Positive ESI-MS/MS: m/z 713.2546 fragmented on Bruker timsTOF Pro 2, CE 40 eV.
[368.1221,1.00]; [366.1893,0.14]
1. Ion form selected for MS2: [2M+Na]+
2. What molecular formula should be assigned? C17H19N3O5
3. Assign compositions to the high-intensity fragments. 368.1221 C17H19N3NaO5+
